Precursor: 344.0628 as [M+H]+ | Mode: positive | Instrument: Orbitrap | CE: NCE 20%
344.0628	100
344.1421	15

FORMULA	C14H15ClFN3O2S
PRECURSOR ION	C14H16ClFN3O2S+
RDBE	8
